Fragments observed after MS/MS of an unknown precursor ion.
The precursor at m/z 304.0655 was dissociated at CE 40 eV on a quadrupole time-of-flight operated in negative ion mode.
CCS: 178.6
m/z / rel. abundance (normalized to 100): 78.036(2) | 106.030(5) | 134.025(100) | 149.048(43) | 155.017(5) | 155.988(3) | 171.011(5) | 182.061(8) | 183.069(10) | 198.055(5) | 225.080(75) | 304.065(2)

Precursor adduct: [M-H]-
What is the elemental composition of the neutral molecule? C15H15NO4S
Structure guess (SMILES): c1cc(Oc2ccc(NC(C)=O)cc2)ccc1S(C)(=O)=O
